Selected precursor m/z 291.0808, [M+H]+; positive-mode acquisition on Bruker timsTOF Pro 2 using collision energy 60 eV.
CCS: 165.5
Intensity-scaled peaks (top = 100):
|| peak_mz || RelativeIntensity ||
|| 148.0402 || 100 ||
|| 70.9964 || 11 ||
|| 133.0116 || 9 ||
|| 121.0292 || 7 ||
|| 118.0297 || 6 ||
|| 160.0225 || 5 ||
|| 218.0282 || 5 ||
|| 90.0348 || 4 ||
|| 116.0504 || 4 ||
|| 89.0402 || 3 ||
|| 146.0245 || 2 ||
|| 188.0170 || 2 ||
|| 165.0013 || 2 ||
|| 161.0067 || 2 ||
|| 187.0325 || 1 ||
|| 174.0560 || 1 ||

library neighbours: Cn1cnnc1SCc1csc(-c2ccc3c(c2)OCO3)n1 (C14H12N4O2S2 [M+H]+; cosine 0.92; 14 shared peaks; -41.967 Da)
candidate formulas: C11H21ClF2S2 (-2.1 ppm), C14H14N2O3S (+3.5 ppm), C14H14F4S (-5.9 ppm), C8H15N6O2PS (+7.0 ppm); 55 CHNOPSFCl formulas within 10 ppm
formula: C14H14N2O3S
fragments: 218.0282 C11H8NO2S+, 160.0225 C9H6NS+, 121.0292 C7H5O2+
groups: amide, benzene ring, thiazole
smiles: CCNC(=O)Cc1csc(-c2ccc3c(c2)OCO3)n1
